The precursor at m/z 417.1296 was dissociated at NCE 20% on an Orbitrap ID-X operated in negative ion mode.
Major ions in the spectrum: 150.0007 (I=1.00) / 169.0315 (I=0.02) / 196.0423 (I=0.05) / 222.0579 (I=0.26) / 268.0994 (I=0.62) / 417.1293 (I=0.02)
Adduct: [M-H]-
Formula: C21H26N2O3S2
Fragments: 222.0579 C11H12NO2S-; 196.0423 C9H10NO2S-; 150.0007 C7H4NOS-
Smiles: CCOC(=O)c1c(NC(=S)NCc2ccccc2)sc2c1CC(C)(CC)OC2
